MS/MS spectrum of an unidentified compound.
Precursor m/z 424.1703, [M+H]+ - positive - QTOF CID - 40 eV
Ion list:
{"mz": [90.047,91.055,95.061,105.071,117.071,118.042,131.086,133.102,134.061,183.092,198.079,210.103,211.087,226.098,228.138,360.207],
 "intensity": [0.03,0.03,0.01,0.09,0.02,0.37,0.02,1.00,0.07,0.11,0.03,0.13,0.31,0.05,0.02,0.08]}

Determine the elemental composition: C23H25N3O3S. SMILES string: Cc1cc(C)c(C)c(S(=O)(=O)NCc2ccc(C(=O)Nc3cccnc3)cc2)c1C. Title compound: N-(pyridin-3-yl)-4-[(2,3,5,6-tetramethylbenzenesulfonamido)methyl]benzamide.
